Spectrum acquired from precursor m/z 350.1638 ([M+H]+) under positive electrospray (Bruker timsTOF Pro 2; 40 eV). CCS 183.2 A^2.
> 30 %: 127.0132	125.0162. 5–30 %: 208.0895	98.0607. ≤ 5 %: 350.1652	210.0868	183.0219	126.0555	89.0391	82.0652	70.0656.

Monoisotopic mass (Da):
349.1557
Which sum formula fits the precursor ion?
C18H25ClN3O2+
Fragment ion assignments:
208.0895 C12H15ClN+, 125.0162 C7H6Cl+, 98.0607 C5H8NO+
What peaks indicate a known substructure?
125.0162 = chlorobenzyl
Elemental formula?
C18H24ClN3O2
Putative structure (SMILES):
O=C(CN1CCCC1=O)NC1CCN(Cc2ccc(Cl)cc2)CC1
